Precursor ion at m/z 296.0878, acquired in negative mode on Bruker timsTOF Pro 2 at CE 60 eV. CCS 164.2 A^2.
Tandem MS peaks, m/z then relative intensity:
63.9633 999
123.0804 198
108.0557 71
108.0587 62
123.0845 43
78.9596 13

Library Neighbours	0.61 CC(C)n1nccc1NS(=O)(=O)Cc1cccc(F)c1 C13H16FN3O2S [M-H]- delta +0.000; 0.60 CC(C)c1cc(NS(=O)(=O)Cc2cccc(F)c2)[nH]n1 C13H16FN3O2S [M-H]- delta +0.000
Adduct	[M-H]-
Formula	C13H16FN3O2S
Fragments	108.0557 C5H6N3-; 63.9633 O2S-
Rdbe	7
Smiles	CCc1[nH]nc(NS(=O)(=O)Cc2ccc(F)cc2)c1C
